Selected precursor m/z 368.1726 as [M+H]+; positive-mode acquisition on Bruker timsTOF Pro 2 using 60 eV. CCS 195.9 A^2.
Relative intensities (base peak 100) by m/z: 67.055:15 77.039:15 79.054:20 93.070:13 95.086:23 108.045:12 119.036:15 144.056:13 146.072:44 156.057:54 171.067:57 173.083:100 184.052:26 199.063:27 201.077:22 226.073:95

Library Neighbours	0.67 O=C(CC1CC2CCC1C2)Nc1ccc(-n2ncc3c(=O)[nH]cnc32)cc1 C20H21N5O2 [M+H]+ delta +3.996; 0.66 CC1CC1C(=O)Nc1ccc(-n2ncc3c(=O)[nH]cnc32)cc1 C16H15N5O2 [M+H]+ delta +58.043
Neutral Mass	367.1644
Candidate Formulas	C13H27Cl2N7O (-0.2 ppm), C13H26ClF4N3O2 (+1.0 ppm), C19H21N5O3 (+2.4 ppm), C10H26N9O2PS (-4.0 ppm); 56 CHNOPSFCl formulas within 10 ppm
Formula	C19H21N5O3
Fragments	119.036 C5H3N4+, 108.045 C6H6NO+, 95.086 C7H11+, 93.070 C7H9+, 79.054 C6H7+, 77.039 C6H5+, 67.055 C5H7+
Smiles	C1COCCC1CCC(=O)Nc1ccc(-n2ncc3c(=O)[nH]cnc32)cc1
